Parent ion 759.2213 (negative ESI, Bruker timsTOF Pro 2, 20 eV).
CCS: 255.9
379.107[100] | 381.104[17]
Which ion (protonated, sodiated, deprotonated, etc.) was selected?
[2M-H]-
neutral_monoisotopic_mass:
380.1139
Identify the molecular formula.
C18H21ClN2O5
State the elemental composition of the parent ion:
C36H41Cl2N4O10-
rdbe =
9
